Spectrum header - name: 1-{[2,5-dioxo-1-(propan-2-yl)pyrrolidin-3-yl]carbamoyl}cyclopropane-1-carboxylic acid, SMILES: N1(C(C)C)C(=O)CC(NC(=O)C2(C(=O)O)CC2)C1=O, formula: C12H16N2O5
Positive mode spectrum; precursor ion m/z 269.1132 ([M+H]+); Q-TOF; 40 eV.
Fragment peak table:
strong (>30%): 95.0136 97.0402 98.0241 113.0241 115.0507 141.0294
medium (5-30%): 73.0409 85.0301 115.0869 138.0554 157.0969
weak (<5%): 69.0335 70.0298 80.0145 94.0300 96.0062 112.0386 129.1041 165.0638 209.0576
CCS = 160.5
